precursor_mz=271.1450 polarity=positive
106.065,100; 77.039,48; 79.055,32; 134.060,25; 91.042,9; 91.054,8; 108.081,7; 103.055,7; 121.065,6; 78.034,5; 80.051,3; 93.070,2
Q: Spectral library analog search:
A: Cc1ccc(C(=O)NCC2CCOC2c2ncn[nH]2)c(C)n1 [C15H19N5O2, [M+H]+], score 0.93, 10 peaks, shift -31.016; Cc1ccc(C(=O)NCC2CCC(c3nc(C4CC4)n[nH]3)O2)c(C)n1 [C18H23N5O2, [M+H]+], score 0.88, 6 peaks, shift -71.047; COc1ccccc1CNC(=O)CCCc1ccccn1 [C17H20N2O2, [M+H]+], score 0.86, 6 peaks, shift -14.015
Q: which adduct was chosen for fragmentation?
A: [M+H]+
Q: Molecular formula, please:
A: C16H18N2O2
Q: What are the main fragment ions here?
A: 134.060 C8H8NO+; 106.065 C7H8N+; 91.042 C6H5N+; 79.055 C6H7+; 77.039 C6H5+
Q: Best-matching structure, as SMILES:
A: c1(C)ccc(C(=O)NC2CCCc3occc32)c(C)n1
Q: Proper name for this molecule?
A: 2,6-dimethyl-N-(4,5,6,7-tetrahydro-1-benzofuran-4-yl)pyridine-3-carboxamide
Q: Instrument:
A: Bruker timsTOF Pro 2
Q: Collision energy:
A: 60 eV
Q: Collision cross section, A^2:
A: 170.9
